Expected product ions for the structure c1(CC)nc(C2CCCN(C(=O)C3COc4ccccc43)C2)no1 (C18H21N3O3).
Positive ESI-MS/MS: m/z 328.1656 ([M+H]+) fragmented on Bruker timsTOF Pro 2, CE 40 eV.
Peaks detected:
strong (>30%): 119.0500 [C8H7O+] 126.1034 [C6H12N3+] 91.0549 [C7H7+] 182.1295 [C9H16N3O+]
medium (5-30%): 109.0768 [C6H9N2+] 153.1027 [C8H13N2O+]
weak (<5%): 127.0874 [C6H11N2O+] 84.0811 [C5H10N+]
